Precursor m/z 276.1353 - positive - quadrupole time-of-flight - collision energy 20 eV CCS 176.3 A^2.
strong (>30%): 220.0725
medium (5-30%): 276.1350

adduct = [M+H]+
formula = C14H17N3O3
fragments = 220.0725 C10H10N3O3+
rdbe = 8
smiles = CC(C)(C)OC(=O)CCc1nc(-c2cccnc2)no1
